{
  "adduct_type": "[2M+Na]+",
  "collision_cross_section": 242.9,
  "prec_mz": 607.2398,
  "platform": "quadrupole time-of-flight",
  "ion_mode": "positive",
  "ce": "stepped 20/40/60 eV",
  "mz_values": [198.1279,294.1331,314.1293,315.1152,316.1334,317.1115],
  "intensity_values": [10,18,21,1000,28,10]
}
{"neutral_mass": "292.1245", "formula": "C15H20N2O2S", "groups": "sulfone, benzene ring, pyrazole", "smiles": "CCn1cc(CCS(=O)(=O)c2ccc(C)c(C)c2)cn1"}
